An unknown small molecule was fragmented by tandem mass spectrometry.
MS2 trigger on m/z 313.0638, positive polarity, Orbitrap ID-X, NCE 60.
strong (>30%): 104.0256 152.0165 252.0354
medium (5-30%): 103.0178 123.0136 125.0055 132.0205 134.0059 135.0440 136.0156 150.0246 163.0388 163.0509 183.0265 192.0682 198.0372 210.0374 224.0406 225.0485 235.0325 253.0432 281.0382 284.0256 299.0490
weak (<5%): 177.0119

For [M+H]+ the neutral molecule weighs 313.0638 - 1.0073 = 312.0565.
Mass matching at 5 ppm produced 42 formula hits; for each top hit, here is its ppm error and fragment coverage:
C16H12N2O3S -1.1 ppm, 99%
C8H14ClFN6O2S -2.0 ppm, 76%
C10H13N6O2PS +2.2 ppm, 84%
C9H18ClN4O2PS -3.6 ppm, 80%
C9H9FN8O2S +3.9 ppm, 84%
Chosen: C16H12N2O3S. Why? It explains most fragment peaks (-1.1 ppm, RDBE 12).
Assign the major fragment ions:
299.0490 C15H11N2O3S+, loss of CH2
281.0382 C15H9N2O2S+, loss of methanol (CH4O)
253.0432 C14H9N2OS+, loss of C2H4O2
252.0354 C14H8N2OS+, loss of C2H5O2
225.0485 C13H9N2S+, loss of C3H4O3
163.0388 C9H7O3+, loss of C7H6N2S
150.0246 C7H6N2S+, loss of C9H7O3
104.0256 C7H4O+, loss of C9H9N2O2S
103.0178 C7H3O+, loss of C9H10N2O2S
Fragment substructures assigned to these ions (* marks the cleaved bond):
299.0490 *OC(=O)c1ccc(C(=O)Nc2ccc3scnc3c2)cc1
281.0382 *C(=O)c1ccc(C(=O)Nc2ccc3scnc3c2)cc1
253.0432 *c1ccc(C(=O)Nc2ccc3scnc3c2)cc1
252.0354 *c1ccc(C(=O)Nc2ccc3scnc3c2)cc1
Assigned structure COC(=O)c1ccc(C(=O)Nc2ccc3scnc3c2)cc1; molecular formula C16H12N2O3S.
